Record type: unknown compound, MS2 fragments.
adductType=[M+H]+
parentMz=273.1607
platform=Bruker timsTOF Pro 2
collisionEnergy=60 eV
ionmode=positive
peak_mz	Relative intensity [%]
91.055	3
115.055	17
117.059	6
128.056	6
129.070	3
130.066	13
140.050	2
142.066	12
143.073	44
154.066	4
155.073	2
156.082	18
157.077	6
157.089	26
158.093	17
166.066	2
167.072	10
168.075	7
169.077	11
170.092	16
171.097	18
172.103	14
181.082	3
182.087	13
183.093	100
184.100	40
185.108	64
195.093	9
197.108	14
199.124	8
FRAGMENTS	185.108 C12H13N2+; 183.093 C12H11N2+; 143.073 C10H9N+
FORMULA	C16H20N2O2
SMILES	Cc1nc2ccccc2c(N2CCOC(CO)C2)c1C
